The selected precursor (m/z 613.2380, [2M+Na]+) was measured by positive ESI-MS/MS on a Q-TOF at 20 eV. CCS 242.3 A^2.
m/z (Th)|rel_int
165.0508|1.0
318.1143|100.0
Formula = C15H21NO3S
Fragments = 318.1143 C15H21NNaO3S+
